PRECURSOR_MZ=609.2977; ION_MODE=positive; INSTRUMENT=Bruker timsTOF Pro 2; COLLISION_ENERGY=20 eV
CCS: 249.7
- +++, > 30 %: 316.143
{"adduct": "[2M+Na]+", "formula": "C18H19N3O", "precursor_ion": "C36H38N6NaO2+", "fragments": "316.143 C18H19N3NaO+"}
